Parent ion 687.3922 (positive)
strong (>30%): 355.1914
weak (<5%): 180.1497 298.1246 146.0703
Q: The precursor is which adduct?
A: [2M+Na]+
Q: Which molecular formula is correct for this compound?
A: C18H25FN4O
Q: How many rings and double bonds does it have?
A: 8
Q: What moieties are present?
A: tertiary amine; benzene ring; morpholine; aryl fluoride
Q: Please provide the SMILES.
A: CCn1cnnc1C1CN(C(C)CCc2cccc(F)c2)CCO1
Q: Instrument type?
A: Bruker timsTOF Pro 2
Q: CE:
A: 60 eV
Q: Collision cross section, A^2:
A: 255.7
